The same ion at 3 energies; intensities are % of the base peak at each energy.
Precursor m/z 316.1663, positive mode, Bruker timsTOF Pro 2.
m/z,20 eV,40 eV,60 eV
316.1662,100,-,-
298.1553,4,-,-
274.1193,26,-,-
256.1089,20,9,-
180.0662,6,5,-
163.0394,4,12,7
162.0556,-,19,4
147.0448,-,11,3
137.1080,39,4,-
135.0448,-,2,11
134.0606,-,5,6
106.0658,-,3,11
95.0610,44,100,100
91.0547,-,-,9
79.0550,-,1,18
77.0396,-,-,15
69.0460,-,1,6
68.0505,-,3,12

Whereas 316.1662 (C17H22N3O3+) is the most intense fragment under gentle conditions, 95.0610 (C5H7N2+) prevails under harsh ones.
PRECURSOR_TYPE: [M+H]+. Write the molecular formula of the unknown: C17H21N3O3. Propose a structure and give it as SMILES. Cc1cc(C(=O)O)cc(C(=O)NC(C)c2cnn(C(C)C)c2)c1. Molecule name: 3-methyl-5-({1-[1-(propan-2-yl)-1H-pyrazol-4-yl]ethyl}carbamoyl)benzoic acid.
